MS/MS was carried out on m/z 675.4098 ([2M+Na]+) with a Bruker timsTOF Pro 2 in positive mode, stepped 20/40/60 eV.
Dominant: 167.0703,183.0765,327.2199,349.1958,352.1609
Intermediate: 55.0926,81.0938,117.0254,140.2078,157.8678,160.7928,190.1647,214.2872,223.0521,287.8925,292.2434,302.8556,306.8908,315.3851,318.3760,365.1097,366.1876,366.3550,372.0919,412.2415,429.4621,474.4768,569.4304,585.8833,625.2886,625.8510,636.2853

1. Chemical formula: C19H26N4O
2. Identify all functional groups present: urea; benzene ring; pyrazole
3. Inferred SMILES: CCC1CCCN(C(=O)Nc2cn(-c3ccccc3)nc2C)CC1
